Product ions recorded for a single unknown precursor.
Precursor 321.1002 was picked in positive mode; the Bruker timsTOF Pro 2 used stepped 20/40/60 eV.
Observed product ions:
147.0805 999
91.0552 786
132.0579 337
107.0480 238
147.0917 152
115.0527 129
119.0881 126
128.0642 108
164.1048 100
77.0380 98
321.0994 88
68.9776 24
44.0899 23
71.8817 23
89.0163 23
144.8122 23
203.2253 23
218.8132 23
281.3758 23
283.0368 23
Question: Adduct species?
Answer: [M+H]+
Question: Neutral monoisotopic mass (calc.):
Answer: 320.0928
Question: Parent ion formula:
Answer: C16H18ClN2O3+
Question: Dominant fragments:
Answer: 147.0917 C9H11N2+; 147.0805 C10H11O+; 128.0642 C10H8+; 119.0881 C9H11+; 91.0552 C7H7+; 77.0380 C6H5+
Question: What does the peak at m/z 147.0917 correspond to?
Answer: C9H11N2+
Question: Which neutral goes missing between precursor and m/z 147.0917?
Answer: C7H7ClO3
Question: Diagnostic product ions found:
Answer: 91.0552 = benzyl/tropylium, 77.0380 = phenyl
Question: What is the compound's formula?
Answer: C16H17ClN2O3
Question: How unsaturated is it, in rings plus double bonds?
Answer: 9
Question: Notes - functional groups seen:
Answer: amide; benzene ring; aryl chloride
Question: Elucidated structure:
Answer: Cc1noc(Cl)c1CC(=O)NCC1CCOc2ccccc21
